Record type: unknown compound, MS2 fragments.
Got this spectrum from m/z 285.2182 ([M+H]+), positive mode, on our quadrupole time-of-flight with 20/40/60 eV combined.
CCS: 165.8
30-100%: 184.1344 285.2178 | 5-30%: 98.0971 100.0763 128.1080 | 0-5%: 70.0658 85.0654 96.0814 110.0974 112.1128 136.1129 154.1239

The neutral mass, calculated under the [M+H]+ assumption, is 285.2182 - 1.0073 = 284.2109 Da.
The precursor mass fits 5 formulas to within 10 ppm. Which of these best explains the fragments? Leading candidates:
C15H28N2O3 +3.3 ppm, 100%
C13H25FN6 -5.5 ppm, 16%
C8H25FN8O2 +8.7 ppm, 1%
m/z 184.1344 is explained by C15H28N2O3 as C10H18NO2+; no subformula of C13H25FN6 matches it.
Best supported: C15H28N2O3, mass error +3.3 ppm, RDBE 3.
Given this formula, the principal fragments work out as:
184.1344 C10H18NO2+, loss of C5H11NO
154.1239 C9H16NO+, loss of C6H13NO2
128.1080 C7H14NO+, loss of C8H15NO2
100.0763 C5H10NO+, loss of C10H19NO2; methylene-morpholinium
98.0971 C6H12N+, loss of C9H17NO3
Fragment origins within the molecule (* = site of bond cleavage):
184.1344 *CC1(CO)COCC2(CCC2)N1C
128.1080 *COCC1(N(*)C)CCC1
100.0763 *NCC1(O)CCC1
Match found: C15H28N2O3 / CN1C2(CCC2)COCC1(CO)CNCC1(O)CCC1
